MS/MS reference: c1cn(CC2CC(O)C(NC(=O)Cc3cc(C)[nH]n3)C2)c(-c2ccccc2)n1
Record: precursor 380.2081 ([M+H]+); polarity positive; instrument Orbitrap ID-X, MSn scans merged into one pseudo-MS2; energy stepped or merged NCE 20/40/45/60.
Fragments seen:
s (above 30% of base peak): [95.060 122.071 145.076]
m (5-30%): [41.039 42.034 51.023 81.057 96.081 104.049 113.071 123.055]
w (below 5%): [54.034 55.029 65.039 77.039 79.054 80.049 91.054 94.065 380.208]
